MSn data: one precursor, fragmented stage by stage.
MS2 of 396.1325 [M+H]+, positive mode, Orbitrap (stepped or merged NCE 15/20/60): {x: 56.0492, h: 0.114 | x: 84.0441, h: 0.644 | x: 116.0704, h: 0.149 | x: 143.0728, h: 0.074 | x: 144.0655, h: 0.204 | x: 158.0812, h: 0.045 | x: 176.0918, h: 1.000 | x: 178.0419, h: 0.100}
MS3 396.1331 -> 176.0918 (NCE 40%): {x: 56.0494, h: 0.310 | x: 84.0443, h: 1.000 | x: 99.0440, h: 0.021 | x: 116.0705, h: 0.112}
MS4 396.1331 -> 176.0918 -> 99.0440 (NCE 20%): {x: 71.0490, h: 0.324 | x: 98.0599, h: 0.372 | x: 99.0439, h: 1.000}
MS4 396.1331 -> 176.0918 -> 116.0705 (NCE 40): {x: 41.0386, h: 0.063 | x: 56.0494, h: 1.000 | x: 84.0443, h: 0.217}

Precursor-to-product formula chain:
C18H23ClN3O5+ -(C11H9ClN2O)-> C7H14NO4+ -(C2H7NO2)-> C5H7O2+
C18H23ClN3O5+ -(C11H9ClN2O)-> C7H14NO4+ -(C2H4O2)-> C5H10NO2+
Formula	C18H22ClN3O5
Smiles	COC(=O)CCC(NC(=O)NCCc1c[nH]c2ccc(Cl)cc12)C(=O)OC
